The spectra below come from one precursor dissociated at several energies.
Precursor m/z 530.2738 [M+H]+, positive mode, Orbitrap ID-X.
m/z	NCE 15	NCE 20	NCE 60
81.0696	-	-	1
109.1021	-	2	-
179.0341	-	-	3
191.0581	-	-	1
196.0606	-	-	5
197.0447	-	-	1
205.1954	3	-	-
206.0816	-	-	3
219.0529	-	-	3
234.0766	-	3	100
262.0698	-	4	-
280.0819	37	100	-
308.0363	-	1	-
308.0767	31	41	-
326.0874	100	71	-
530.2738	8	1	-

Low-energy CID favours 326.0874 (C14H16NO8+), whereas high-energy CID favours 234.0766 (C12H12NO4+).
Which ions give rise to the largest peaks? 326.0874 C14H16NO8+; 308.0767 C14H14NO7+; 280.0819 C13H14NO6+; 234.0766 C12H12NO4+. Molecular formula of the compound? C29H39NO8. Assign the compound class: Organic acids and derivatives > Carboxylic acids and derivatives > Amino acids, peptides, and analogues. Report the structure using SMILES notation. COc1cc2c(c(O)c1OCC=C(C)CCC=C(C)CCC=C(C)C)CN(C(CCC(=O)O)C(=O)O)C2=O.
